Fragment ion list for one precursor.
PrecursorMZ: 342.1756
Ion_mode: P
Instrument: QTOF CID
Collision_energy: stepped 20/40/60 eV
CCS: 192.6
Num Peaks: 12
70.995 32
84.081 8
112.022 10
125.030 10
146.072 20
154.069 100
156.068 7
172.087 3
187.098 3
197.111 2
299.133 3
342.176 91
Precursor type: [M+H]+
Identify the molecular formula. C18H23N5S
Best-matching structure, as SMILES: CCCCc1nc(CN2CCN(c3cc(C#N)ccn3)CC2)cs1
